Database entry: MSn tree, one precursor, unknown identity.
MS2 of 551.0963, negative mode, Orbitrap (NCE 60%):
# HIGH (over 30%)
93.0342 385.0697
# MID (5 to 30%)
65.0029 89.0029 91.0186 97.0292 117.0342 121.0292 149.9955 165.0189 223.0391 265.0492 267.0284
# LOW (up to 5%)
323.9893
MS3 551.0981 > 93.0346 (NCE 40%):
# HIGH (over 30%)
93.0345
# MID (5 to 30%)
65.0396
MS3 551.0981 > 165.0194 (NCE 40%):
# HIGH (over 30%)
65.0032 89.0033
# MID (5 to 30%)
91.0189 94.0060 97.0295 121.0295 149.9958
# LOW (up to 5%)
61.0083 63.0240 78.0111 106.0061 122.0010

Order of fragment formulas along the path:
C31H19O10- -(C25H14O9)-> C6H5O-
What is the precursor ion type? [M-H]-
Formula: C31H20O10
Translate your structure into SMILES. COc1cc(O)c2c(=O)c(-c3c(O)cc(O)c4c(=O)cc(-c5ccc(O)cc5)oc34)c(-c3ccc(O)cc3)oc2c1
